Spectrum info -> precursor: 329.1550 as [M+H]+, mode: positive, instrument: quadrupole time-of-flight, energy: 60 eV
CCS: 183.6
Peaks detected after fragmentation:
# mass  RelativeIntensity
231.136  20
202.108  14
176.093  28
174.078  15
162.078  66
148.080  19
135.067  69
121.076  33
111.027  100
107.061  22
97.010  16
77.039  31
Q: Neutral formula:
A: C16H20N6S
Q: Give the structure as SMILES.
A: c1cc(N2CCN(CCc3cccs3)CC2)nn2c(C)nnc12
